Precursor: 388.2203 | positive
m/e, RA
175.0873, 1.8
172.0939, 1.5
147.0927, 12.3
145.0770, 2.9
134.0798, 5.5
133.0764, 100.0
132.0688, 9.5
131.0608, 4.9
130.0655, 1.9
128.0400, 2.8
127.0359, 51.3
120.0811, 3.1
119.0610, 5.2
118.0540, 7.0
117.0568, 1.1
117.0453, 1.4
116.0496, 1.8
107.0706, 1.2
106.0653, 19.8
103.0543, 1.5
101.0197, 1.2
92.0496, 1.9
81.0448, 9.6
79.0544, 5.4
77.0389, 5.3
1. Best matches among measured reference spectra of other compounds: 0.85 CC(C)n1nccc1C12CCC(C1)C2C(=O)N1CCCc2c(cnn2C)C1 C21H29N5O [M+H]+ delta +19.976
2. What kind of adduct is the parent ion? [M+H]+
3. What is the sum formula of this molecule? C22H27F2N3O
4. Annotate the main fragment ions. 133.0764 C8H9N2+; 127.0359 C7H5F2+; 106.0653 C7H8N+; 79.0544 C6H7+; 77.0389 C6H5+
5. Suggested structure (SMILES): CCN(Cc1c(F)cccc1F)C(=O)C1C2CCC1(c1ccnn1C(C)C)C2
6. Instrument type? Bruker timsTOF Pro 2
7. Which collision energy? 60 eV
8. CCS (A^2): 190.1
